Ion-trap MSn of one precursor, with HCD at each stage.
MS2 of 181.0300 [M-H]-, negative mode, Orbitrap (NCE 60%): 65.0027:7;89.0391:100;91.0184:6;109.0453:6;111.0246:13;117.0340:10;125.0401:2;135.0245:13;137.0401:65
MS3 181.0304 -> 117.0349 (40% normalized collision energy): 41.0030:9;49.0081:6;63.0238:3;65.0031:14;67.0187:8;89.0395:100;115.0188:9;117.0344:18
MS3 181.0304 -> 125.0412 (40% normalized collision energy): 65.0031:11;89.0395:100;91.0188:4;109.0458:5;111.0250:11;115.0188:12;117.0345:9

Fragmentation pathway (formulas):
C9H6FO3- -(CHFO2)-> C8H5O-
C9H6FO3- -(C2O2)-> C7H6FO-
formula: C9H7FO3
smiles: O=C(O)C1Cc2cccc(F)c2O1
